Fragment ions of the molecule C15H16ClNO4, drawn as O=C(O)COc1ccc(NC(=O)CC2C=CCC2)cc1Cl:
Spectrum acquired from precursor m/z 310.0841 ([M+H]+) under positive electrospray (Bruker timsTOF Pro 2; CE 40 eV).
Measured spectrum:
BIG PEAKS (>30%): 142.0059
MID-SIZE PEAKS (5-30%): 93.0578,156.0214,200.0112,209.0601
SMALL PEAKS (<5%): 81.0707,83.0861,268.0754
Ion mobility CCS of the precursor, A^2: 175.7
